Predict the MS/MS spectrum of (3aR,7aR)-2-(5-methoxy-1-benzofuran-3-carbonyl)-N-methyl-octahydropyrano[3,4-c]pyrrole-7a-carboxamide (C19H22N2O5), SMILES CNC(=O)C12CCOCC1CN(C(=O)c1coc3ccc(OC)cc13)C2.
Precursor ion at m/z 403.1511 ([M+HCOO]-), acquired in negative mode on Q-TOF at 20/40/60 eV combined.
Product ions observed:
| M/Z | Height | label |
| :--- | :--- | :--- |
| 132.022 | 23 | C8H4O2- |
| 147.045 | 7 | C9H7O2- |
| 255.090 | 4 |  |
| 270.114 | 11 | C16H16NO3- |
| 282.115 | 5 | C17H16NO3- |
| 285.100 | 2 |  |
| 300.125 | 3 | C17H18NO4- |
| 342.122 | 10 | C18H18N2O5- |
| 357.146 | 100 | C19H21N2O5- |
